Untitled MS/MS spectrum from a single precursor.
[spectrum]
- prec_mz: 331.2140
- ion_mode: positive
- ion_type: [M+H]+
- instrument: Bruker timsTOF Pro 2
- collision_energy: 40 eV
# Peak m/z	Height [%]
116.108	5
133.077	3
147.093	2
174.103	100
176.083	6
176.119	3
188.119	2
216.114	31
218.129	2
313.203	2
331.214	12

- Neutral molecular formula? C18H26N4O2
- Which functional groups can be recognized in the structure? amide; morpholine; pyrazole; pyrimidine
- Suggested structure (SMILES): CCC1CN(C(=O)CCc2c(C)nc3cc(C)nn3c2C)CCO1
